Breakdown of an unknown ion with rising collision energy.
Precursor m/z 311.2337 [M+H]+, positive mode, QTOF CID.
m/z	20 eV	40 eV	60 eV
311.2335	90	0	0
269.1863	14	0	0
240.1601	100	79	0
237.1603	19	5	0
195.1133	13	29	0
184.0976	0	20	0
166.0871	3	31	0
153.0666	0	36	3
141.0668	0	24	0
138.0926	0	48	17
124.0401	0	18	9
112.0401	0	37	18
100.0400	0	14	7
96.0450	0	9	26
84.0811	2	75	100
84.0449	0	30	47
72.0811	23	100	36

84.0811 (C5H10N+) becomes the base peak at high energy, while 240.1601 (C13H22NO3+) holds that role at low energy.
Q: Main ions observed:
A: 269.1863 C14H25N2O3+, 240.1601 C13H22NO3+, 237.1603 C13H21N2O2+, 195.1133 C10H15N2O2+, 184.0976 C9H14NO3+, 166.0871 C9H12NO2+, 153.0666 C7H9N2O2+, 141.0668 C6H9N2O2+
Q: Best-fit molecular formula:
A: C17H30N2O3
Q: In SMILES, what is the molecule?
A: C1CC(OCC(C)C)CCN1C(=O)C1CC(=O)N(C(C)C)C1
Q: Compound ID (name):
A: 4-[4-(2-methylpropoxy)piperidine-1-carbonyl]-1-(propan-2-yl)pyrrolidin-2-one
